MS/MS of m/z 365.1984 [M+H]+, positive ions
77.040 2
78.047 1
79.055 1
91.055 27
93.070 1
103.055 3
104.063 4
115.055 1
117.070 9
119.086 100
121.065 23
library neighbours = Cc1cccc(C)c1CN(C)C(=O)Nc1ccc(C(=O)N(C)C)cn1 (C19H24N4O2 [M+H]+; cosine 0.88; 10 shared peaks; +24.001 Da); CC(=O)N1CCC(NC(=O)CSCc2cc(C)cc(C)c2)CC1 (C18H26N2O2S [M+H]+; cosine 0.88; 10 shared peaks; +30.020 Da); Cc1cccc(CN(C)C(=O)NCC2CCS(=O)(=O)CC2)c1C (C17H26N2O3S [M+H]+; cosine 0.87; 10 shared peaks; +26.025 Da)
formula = C21H24N4O2
precursor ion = C21H25N4O2+
rdbe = 12
smiles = CCc1ccc(Cn2nnc(C(=O)NCc3cccc(OC)c3)c2C)cc1
instrument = Bruker timsTOF Pro 2
collision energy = 40 eV
